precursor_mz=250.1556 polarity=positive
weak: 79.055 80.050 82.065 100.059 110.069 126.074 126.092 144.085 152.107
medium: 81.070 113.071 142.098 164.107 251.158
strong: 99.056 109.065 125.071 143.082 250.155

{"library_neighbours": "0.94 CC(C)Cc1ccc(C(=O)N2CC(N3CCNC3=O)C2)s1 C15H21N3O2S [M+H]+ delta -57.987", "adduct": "[M+H]+", "formula": "C13H19N3O2", "precursor_ion": "C13H20N3O2+", "fragments": "125.071 C6H9N2O+; 109.065 C7H9O+; 99.056 C4H7N2O+", "smiles": "C1CCC2C1C2C(=O)N1CC(N2CCNC2=O)C1", "instrument": "Bruker timsTOF Pro 2", "collision_energy": "20 eV", "ccs": "158.2"}
